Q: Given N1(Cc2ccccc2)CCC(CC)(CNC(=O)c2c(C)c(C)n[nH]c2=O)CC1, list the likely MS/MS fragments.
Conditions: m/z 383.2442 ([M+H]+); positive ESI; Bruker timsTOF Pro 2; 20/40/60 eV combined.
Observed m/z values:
383.245	100	C22H31N4O2+
91.055	78	C7H7+
124.112	15	C8H14N+
216.175	10	C15H22N+
233.202	6	C15H25N2+
151.051	5	C7H7N2O2+
